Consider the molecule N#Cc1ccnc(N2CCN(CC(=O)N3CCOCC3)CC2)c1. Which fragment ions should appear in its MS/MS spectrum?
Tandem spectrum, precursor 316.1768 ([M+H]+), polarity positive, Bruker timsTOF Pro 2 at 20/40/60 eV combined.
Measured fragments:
[
82.065 (8) (C5H8N+)
103.030 (30) (C6H3N2+)
144.056 (11) (C8H6N3+)
146.072 (75) (C8H8N3+)
157.064 (7)
172.088 (92) (C10H10N3+)
201.114 (100) (C11H13N4+)
316.177 (71) (C16H22N5O2+)
]
CCS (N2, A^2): 184.1
